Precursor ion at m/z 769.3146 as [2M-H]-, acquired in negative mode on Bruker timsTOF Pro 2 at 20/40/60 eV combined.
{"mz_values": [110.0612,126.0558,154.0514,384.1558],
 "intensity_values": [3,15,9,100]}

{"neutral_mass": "385.1613", "formula": "C18H22F3N3O3", "smiles": "C(=O)(CN1CCCC1C(=O)O)N1CCN(c2cccc(C(F)(F)F)c2)CC1"}
